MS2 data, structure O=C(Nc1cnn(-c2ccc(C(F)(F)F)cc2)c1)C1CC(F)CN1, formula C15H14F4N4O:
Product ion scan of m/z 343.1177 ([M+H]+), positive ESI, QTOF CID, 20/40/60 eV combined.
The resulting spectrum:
{"moz": [68.0504,88.0566,174.0538,181.0575,201.0643,211.0489,228.0754,343.1183], "I": [22,100,5,2,5,2,34,41], "ann": ["C4H6N+","C4H7FN+","","","","","","C15H15F4N4O+"]}
Collision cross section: 189.5
